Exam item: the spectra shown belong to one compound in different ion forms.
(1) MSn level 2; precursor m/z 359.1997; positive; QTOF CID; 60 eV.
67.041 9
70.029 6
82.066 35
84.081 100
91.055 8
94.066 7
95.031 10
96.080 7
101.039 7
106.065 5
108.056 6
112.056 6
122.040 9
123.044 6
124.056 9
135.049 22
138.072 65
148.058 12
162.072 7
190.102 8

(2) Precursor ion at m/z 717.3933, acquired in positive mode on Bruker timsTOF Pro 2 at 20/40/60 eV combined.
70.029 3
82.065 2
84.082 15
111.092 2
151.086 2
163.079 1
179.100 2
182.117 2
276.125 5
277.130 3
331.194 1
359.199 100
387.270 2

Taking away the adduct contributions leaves 358.1924 from 359.1997 as [M+H]+; 358.1930 from 717.3933 as [2M+H]+.
Question: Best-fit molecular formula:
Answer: C18H23FN6O
Question: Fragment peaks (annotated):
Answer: from the [2M+H]+ precursor, 359.199 C18H24FN6O+; 276.125 C13H15FN5O+; 84.082 C5H10N+
Question: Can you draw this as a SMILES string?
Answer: O=C(c1cn(C2CCNCC2)nn1)N1CCN(c2ccc(F)cc2)CC1
